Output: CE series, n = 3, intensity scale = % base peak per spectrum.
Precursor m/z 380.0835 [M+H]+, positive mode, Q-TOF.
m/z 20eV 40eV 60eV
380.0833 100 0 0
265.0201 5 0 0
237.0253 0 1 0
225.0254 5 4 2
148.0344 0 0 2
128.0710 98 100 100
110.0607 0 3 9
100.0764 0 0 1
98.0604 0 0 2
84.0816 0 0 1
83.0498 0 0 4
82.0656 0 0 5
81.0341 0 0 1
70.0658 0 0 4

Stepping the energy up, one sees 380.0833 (C17H19ClN3O3S+) lose its lead to 128.0710 (C6H10NO2+).
Candidate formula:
C17H18ClN3O3S
Can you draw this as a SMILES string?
Cc1sc(NC(=O)CN2CCC(C(=O)O)C2)nc1-c1ccc(Cl)cc1
